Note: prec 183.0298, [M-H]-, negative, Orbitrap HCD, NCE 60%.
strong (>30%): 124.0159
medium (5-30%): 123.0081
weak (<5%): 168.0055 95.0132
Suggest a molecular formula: C8H8O5
Which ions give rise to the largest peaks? 123.0081 C6H3O3-, 95.0132 C5H3O2-
Which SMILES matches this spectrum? COc1ccc(C(=O)O)c(O)c1O
Which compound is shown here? 2,3-Dihydroxy-4-methoxybenzoic acid
